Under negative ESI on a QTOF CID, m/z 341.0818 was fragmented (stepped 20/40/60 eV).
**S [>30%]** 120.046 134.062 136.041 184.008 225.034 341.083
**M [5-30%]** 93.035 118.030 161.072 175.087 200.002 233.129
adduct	[M-H]-
formula	C14H18N2O6S
smiles	c1cc(C(N)=O)ccc1S(=O)(=O)N1CC(C)(C)OCC1C(=O)O
name	4-(4-carbamoylbenzenesulfonyl)-6,6-dimethylmorpholine-3-carboxylic acid
